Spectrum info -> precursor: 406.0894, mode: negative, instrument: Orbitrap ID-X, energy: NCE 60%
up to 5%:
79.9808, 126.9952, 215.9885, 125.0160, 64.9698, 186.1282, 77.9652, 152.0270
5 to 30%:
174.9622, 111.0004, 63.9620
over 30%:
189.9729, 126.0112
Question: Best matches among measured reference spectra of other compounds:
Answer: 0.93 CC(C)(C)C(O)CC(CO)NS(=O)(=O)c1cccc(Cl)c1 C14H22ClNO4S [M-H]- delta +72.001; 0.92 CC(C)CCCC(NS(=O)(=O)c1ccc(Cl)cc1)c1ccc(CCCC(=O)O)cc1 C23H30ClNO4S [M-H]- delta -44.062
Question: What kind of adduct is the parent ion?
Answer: [M-H]-
Question: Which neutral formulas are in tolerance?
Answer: C20H22ClNO4S (+2.1 ppm), C17H24F2NO2PS2 (+3.1 ppm), C19H17N7S2 (-4.9 ppm); 94 CHNOPSFCl formulas within 5 ppm
Question: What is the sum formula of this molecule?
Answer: C20H22ClNO4S
Question: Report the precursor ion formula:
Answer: C20H21ClNO4S-
Question: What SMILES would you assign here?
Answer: Cc1ccc2c(c1CCC(=O)O)CCC(NS(=O)(=O)c1ccc(Cl)cc1)C2
Question: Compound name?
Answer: terutroban
